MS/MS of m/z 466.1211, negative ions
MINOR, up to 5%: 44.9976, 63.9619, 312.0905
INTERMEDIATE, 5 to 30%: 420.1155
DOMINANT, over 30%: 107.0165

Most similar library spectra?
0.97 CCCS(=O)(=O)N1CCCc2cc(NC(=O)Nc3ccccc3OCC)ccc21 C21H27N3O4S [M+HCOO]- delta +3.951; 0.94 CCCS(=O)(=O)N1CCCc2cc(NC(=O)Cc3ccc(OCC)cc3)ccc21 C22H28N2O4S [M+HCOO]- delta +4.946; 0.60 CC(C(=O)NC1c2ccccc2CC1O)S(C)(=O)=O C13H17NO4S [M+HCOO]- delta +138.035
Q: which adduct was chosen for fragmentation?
[M+HCOO]-
Give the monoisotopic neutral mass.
421.1227
Anyone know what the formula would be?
C20H24ClN3O3S
Composition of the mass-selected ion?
C21H25ClN3O5S-
Sum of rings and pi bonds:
10
What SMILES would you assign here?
CCCS(=O)(=O)N1CCCc2cc(NC(=O)NCc3ccc(Cl)cc3)ccc21
Instrument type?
Orbitrap ID-X
Energy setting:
15% (normalized)
